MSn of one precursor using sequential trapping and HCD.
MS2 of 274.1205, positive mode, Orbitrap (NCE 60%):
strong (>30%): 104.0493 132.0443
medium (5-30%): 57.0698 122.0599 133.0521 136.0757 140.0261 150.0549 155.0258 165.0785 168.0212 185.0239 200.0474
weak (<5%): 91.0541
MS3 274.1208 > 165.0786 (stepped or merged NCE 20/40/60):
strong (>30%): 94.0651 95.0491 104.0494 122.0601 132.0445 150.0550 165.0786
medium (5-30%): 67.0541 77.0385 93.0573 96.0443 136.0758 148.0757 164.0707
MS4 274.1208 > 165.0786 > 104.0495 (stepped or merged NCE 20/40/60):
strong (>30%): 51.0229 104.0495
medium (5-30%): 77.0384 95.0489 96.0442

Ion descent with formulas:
C13H21ClNO3+ -(C4H10ClO)-> C9H11NO2+
Adduct	[M+H]+
Formula	C13H20ClNO3
Smiles	COc1c(O)ccc(C(O)CNC(C)(C)C)c1Cl
